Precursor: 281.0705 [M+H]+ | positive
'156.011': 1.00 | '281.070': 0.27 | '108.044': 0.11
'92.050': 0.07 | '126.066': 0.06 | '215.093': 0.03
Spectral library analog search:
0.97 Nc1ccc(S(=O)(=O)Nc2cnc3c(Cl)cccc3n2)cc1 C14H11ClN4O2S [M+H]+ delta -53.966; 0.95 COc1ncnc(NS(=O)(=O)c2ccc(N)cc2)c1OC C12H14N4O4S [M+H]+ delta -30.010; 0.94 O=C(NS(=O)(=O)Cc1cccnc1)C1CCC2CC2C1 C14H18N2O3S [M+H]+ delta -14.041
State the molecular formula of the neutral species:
C11H12N4O3S
Label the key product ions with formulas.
156.011 C6H6NO2S+, 126.066 C5H8N3O+, 92.050 C6H6N+
Double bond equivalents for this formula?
8
Structural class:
Benzenoids > Benzene and substituted derivatives > Benzenesulfonamides
Structure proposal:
c1(S(=O)(=O)Nc2nccnc2OC)ccc(N)cc1
Compound:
Sulfalene
MS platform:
Orbitrap ID-X
Collision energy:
NCE 20%
